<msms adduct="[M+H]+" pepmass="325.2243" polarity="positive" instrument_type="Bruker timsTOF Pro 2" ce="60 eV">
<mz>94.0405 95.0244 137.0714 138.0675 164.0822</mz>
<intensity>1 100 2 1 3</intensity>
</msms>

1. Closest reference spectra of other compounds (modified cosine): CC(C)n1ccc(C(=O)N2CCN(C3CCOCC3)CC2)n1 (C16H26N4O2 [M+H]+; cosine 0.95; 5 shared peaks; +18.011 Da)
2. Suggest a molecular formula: C16H28N4O3
3. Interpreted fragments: 95.0244 C4H3N2O+
4. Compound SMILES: COCC(COC)N1CCN(C(=O)c2ccnn2C(C)C)CC1
